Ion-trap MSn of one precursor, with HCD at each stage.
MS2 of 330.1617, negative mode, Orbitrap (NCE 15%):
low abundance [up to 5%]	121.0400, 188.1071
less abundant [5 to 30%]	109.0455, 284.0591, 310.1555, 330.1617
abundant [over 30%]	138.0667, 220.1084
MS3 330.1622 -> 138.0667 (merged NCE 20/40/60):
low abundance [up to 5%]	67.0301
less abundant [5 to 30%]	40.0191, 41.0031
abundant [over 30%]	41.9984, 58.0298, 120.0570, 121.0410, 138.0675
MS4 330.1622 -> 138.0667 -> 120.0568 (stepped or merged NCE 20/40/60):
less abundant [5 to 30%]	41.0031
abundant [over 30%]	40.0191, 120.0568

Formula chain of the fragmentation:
C18H21FN3O2- -(C12H13FO)-> C6H8N3O- -(H2O)-> C6H6N3-
Adduct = [M-H]-
Formula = C18H22FN3O2
Smiles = Fc1ccccc1CC1(O)CCN(C(=O)CCc2cnc[nH]2)CC1
